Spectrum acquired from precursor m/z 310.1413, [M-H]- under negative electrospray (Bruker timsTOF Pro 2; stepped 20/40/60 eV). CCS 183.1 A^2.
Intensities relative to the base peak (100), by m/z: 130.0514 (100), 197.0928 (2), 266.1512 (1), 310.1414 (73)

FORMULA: C14H21N3O5
PRECURSOR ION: C14H20N3O5-
FRAGMENTS: 130.0514 C5H8NO3-
NAME: 4-[3-(3-tert-butyl-1,2,4-oxadiazol-5-yl)propanoyl]morpholine-2-carboxylic acid
SMILES: CC(C)(C)c1noc(CCC(=O)N2CCOC(C(=O)O)C2)n1
